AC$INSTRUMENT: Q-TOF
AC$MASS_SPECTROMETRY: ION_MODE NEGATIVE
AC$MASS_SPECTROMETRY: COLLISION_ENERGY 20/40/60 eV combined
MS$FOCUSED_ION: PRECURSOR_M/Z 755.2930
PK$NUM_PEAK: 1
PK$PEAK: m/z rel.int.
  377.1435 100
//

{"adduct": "[2M-H]-", "neutral_mass": "378.1503", "formula": "C18H20F2N4O3", "fragments": "377.1435 C18H19F2N4O3-", "smiles": "Cc1ccc(NC(=O)c2cn(C)nc2C(F)F)cc1C(=O)N1CCOCC1"}
